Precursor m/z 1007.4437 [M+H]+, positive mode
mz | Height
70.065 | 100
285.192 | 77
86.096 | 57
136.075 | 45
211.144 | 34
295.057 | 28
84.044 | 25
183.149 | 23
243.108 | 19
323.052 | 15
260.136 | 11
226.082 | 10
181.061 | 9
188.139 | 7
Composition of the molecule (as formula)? C43H66N12O12S2
Key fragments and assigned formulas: 285.192 C13H25N4O3+, 86.096 C5H12N+, 70.065 C4H8N+
Chemical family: Organic acids and derivatives > Carboxylic acids and derivatives > Amino acids, peptides, and analogues
Biosynthetic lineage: Amino acids and Peptides > Oligopeptides
Structural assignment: CCC(C)C1NC(=O)C(Cc2ccc(O)cc2)NC(=O)C(N)CSSCC(C(=O)N2CCCC2C(=O)NC(CC(C)C)C(=O)NCC(N)=O)NC(=O)C(CC(N)=O)NC(=O)C(CCC(N)=O)NC1=O
Annotated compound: oxystin
It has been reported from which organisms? Oxystelma esculentum
Which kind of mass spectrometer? Orbitrap ID-X, MSn scans merged into one pseudo-MS2
Collision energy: NCE 20/30/40/60 merged
